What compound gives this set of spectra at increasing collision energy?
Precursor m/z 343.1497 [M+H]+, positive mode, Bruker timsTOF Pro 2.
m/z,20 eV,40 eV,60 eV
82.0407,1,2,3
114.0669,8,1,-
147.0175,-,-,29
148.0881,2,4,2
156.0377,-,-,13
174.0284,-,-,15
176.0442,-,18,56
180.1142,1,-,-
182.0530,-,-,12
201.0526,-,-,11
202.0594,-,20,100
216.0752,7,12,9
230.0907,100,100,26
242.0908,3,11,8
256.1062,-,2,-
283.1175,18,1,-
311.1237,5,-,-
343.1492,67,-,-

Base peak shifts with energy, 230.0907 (C10H11F3N3+) first, then 202.0594 (C8H7F3N3+) at the top of the ramp.
Candidate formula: C14H17F3N6O
Enter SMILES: COCc1n[nH]c(C2CCCCN2c2nccc(C(F)(F)F)n2)n1
Compound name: 2-{2-[3-(methoxymethyl)-1H-1,2,4-triazol-5-yl]piperidin-1-yl}-4-(trifluoromethyl)pyrimidine
